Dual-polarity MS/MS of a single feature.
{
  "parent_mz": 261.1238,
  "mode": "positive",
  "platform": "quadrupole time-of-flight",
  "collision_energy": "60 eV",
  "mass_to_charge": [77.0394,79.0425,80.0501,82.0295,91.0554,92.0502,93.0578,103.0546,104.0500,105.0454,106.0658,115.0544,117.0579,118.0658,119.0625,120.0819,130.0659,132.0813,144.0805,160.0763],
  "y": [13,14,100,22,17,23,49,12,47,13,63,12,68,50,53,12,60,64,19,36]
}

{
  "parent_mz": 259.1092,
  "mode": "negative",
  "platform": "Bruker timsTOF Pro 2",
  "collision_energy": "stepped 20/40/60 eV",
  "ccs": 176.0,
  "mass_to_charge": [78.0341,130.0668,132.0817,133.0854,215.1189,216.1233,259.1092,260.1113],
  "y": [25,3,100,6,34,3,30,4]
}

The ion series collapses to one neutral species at 260.1165 from 261.1238 as [M+H]+; 260.1165 from 259.1092 as [M-H]-.
- Give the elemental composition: C14H16N2O3
- Top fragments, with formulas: from the [M+H]+ precursor, 132.0813 C9H10N+, 130.0659 C9H8N+, 117.0579 C8H7N+, 106.0658 C7H8N+, 80.0501 C5H6N+
- Give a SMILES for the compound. O=C(O)C1CCC(=O)N(C2CC2)C1c1ccncc1
